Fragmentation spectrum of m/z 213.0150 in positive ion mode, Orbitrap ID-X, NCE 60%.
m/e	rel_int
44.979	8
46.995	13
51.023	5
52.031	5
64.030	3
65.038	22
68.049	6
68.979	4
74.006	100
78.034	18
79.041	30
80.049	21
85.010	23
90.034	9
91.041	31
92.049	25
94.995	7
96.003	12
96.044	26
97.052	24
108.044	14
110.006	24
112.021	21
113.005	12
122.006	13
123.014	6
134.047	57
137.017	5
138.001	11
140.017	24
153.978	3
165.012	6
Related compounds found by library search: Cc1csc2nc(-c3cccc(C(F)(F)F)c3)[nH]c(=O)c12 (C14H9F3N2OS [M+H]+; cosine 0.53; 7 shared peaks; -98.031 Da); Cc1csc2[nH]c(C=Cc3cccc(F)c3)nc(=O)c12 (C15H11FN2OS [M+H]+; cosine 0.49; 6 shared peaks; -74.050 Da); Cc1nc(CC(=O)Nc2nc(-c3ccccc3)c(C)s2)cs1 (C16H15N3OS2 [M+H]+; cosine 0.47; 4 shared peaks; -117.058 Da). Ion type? [M+H]+. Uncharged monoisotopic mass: 212.0078. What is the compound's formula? C8H8N2OS2. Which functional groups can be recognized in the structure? aniline nitrogen; thioether; benzene ring. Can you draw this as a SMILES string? CSC1=N[S+]([O-])c2ccccc2N1.
